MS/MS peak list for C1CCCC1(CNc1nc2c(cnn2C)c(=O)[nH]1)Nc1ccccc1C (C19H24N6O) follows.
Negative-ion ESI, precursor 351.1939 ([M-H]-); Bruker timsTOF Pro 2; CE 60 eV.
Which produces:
strong (>30%): 244.1210 164.0572 106.0659
medium (5-30%): 122.0353
